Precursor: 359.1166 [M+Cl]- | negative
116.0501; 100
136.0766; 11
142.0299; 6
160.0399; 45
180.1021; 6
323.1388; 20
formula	C19H20N2O3
fragments	323.1388 C19H19N2O3-; 160.0399 C9H6NO2-; 142.0299 C9H4NO-; 136.0766 C8H10NO-; 116.0501 C8H6N-
class	Indolecarboxylic acids and derivatives
smiles	O=C(OC1CC2CC3CC(C1)N2CC3=O)c1c[nH]c2ccccc12
name	dolasetron
instrument	Orbitrap ID-X
collision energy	NCE 60
